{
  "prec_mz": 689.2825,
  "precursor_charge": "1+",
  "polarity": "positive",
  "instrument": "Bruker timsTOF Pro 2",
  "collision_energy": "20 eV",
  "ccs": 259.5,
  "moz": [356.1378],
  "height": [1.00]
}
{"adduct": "[2M+Na]+", "neutral_mass": "333.1477", "formula": "C20H19N3O2", "precursor_ion": "C40H38N6NaO4+"}
